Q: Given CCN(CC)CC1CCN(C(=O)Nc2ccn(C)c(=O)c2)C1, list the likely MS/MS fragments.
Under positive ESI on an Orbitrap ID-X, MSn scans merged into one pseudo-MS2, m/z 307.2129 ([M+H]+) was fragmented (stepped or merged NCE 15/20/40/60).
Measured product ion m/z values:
MZ	307.2129	157.1698	151.0500	86.0963	84.0807	58.0651	56.0494	55.0542
RelativeIntensity	0.09	1.00	0.81	0.50	0.41	0.07	0.15	0.23
ann	C16H27N4O2+	C9H21N2+	C7H7N2O2+	C5H12N+	C5H10N+	C3H8N+	C3H6N+	C4H7+
